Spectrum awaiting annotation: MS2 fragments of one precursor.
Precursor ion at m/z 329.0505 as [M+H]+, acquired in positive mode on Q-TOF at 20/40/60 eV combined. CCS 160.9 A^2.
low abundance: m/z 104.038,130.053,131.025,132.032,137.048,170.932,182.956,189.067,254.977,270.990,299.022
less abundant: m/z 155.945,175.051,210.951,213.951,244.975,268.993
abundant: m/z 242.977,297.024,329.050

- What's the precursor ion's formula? C13H18BrN2O3+
- Interpret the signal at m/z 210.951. C7H4BrN2O+
- Empirical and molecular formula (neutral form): C13H17BrN2O3
- SMILES: COC(=O)c1ccnc(N2CCC(OC)CC2)c1Br
